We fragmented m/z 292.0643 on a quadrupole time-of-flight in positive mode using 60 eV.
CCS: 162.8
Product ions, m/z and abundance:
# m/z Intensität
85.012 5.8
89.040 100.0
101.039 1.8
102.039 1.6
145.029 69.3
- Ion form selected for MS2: [M+H]+
- Determine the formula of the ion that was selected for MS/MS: C14H14NO4S+
- Which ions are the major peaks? 145.029 C9H5O2+, 89.040 C7H5+, 85.012 C4H5S+
- Assignment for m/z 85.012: C4H5S+
- Formula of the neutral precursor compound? C14H13NO4S
- What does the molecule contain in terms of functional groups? carboxylic acid; amide; thioether; benzene ring; furan
- Write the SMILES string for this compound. O=C(NC1(C(=O)O)CCSC1)c1cc2ccccc2o1
